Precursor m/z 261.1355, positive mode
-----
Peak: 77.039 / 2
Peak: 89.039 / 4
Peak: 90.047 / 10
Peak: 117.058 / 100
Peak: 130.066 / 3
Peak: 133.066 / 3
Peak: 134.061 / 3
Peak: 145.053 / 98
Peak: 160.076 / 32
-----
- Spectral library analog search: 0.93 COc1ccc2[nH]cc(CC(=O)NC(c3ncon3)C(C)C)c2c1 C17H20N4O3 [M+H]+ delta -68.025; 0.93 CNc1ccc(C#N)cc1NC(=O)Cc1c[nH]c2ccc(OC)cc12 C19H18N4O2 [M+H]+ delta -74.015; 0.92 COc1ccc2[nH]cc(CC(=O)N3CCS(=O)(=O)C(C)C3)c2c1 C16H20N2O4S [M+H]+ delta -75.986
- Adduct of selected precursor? [M+H]+
- If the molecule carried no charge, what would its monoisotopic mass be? 260.1273
- Possible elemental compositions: C8H19F3N4S (-0.1 ppm), C11H21N2O3P (-2.9 ppm), C13H16N4O2 (+3.5 ppm), C8H17ClN8 (+6.7 ppm); 12 CHNOPSFCl formulas within 10 ppm
- Elemental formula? C13H16N4O2
- Precursor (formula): C13H17N4O2+
- Diagnostic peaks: 77.039 = phenyl
- Substance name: N-{[1-(4-methoxyphenyl)-1H-1,2,3-triazol-4-yl]methyl}-N-methylacetamide
- Connectivity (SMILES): COc1ccc(-n2cc(CN(C)C(C)=O)nn2)cc1
- Instrument: Bruker timsTOF Pro 2
- Collision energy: 40 eV
